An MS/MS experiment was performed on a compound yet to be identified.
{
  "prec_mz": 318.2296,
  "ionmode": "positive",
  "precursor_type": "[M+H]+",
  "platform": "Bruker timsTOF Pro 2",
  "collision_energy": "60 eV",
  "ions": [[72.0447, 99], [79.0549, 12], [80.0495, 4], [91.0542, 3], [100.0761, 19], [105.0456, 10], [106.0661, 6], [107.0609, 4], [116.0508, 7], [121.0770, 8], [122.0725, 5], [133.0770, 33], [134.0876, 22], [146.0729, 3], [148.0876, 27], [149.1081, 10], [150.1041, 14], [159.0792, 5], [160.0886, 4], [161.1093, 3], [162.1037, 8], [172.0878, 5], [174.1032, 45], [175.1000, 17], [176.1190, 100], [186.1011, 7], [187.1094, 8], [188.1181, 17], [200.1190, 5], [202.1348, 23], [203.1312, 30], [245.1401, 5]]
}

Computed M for [M+H]+: 318.2296 - 1.0073 = 317.2223
Filtering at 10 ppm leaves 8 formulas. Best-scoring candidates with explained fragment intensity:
C14H28FN5O2 -1.2 ppm, 34%
C17H27N5O +2.4 ppm, 93%
C15H32N3O2P -2.8 ppm, 36%
C16H32ClN3O -3.4 ppm, 33%
C17H27N5O (+2.4 ppm, RDBE 7) gives the best fit to the product ions.
Here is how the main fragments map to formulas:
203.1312 C11H15N4+, loss of C6H13NO
202.1348 C12H16N3+, loss of C5H12N2O
176.1190 C10H14N3+, loss of C7H14N2O
174.1032 C10H12N3+, loss of C7H16N2O
148.0876 C8H10N3+, loss of C9H18N2O
133.0770 C8H9N2+, loss of C9H19N3O
72.0447 C3H6NO+, loss of C14H22N4
We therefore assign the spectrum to CCN(CC)C(=O)N1CCN(c2ncc3c(n2)CCCC3)CC1, a compound of formula C17H27N5O.
